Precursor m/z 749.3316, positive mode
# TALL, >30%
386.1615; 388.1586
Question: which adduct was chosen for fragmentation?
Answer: [2M+Na]+
Question: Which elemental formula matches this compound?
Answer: C19H26ClN3O2
Question: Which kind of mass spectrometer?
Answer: Bruker timsTOF Pro 2
Question: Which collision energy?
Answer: stepped 20/40/60 eV
Question: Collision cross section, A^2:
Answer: 259.0
